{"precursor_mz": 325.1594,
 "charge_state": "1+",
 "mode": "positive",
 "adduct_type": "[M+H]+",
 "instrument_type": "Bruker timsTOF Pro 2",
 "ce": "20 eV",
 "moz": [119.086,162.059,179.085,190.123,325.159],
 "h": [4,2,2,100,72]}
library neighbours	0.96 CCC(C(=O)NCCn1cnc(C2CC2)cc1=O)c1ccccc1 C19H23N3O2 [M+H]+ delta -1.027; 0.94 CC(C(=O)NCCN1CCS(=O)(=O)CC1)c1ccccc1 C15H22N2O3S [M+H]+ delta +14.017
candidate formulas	C11H19F3N6O2 (-0.1 ppm), C16H22ClFN4 (+1.3 ppm), C14H18F2N6O (+3.4 ppm), C16H24N2O3S (+4.2 ppm); 39 CHNOPSFCl formulas within 10 ppm
formula	C16H24N2O3S
fragments	190.123 C12H16NO+; 119.086 C9H11+
rdbe	6
groups	amide, sulfone, tertiary amine, benzene ring
smiles	CCc1ccccc1CC(=O)NCCN1CCS(=O)(=O)CC1
